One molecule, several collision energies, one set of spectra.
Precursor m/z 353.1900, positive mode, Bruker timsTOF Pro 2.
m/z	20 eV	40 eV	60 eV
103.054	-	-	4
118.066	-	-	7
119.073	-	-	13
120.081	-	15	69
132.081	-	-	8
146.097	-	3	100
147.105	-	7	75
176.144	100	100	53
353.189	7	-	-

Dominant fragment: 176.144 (C12H18N+) at low energy, 146.097 (C10H12N+) at high energy.
ADDUCT	[M+H]+
FORMULA	C18H28N2O3S
SMILES	CCC(C)c1ccc(NC(C)C(=O)N(C)C2CCS(=O)(=O)C2)cc1
